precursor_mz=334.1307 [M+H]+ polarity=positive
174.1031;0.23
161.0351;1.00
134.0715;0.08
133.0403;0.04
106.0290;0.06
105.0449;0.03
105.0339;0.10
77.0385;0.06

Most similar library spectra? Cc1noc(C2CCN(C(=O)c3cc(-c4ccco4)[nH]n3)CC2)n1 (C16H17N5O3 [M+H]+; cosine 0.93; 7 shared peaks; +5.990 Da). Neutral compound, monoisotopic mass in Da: 333.1226. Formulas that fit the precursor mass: C10H17ClFN9O (+1.7 ppm), C18H15N5O2 (+2.5 ppm), C12H23ClF3N3S (-5.7 ppm), C10H22F2N3O5P (-9.3 ppm); 57 CHNOPSFCl formulas within 10 ppm. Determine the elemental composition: C18H15N5O2. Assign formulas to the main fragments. 174.1031 C10H12N3+, 161.0351 C8H5N2O2+, 134.0715 C7H8N3+, 105.0339 C7H5O+, 77.0385 C6H5+. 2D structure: Cc1ccn(-c2cccc(NC(=O)c3cc(-c4ccco4)[nH]n3)c2)n1. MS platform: Bruker timsTOF Pro 2. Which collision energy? 40 eV. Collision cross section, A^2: 186.2.
